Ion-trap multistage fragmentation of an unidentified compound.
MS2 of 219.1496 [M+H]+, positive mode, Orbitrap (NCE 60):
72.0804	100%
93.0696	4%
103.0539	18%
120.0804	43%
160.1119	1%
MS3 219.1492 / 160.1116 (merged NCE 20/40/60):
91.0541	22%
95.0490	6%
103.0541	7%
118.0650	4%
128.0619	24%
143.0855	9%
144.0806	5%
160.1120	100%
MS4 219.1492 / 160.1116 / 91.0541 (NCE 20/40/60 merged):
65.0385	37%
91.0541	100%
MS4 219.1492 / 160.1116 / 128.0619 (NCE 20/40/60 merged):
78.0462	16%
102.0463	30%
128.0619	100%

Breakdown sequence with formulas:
C13H19N2O+, minus C2H5NO gives C11H14N+, minus C4H7N gives C7H7+
C13H19N2O+, minus C2H5NO gives C11H14N+, minus CH6N gives C10H8+
Question: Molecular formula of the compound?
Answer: C13H18N2O
Question: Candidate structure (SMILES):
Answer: CN1C(=O)C(Cc2ccccc2)NC1(C)C
